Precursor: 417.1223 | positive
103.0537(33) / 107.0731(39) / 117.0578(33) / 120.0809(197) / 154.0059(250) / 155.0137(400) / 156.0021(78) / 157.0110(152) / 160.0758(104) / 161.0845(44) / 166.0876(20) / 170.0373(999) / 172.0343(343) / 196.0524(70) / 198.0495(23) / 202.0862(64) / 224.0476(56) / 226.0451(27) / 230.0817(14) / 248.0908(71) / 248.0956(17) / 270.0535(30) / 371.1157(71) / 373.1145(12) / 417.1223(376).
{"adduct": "[M+H]+", "candidate_formulas": "C20H13FN8O2 (+1.1 ppm), C21H21ClN2O5 (+2.7 ppm), C15H23ClF2N2O7 (-2.8 ppm), C11H16F4N8O5 (-7.1 ppm), C19H20ClF3N2O3 (+8.6 ppm); 226 CHNOPSFCl formulas within 10 ppm", "formula": "C21H21ClN2O5", "smiles": "c1(OC)ccc(Cl)cc1N1CC(C(=O)NC(Cc2ccccc2)C(=O)O)CC1=O", "instrument": "Bruker timsTOF Pro 2", "collision_energy": "20/40/60 eV combined", "ccs": "194.1"}
